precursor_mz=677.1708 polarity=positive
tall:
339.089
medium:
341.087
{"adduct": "[2M+H]+", "formula": "C15H13F3N4S", "precursor_ion": "C30H27F6N8S2+", "fragments": "339.089 C15H14F3N4S+", "instrument": "Bruker timsTOF Pro 2", "collision_energy": "20 eV", "ccs": "226.7"}
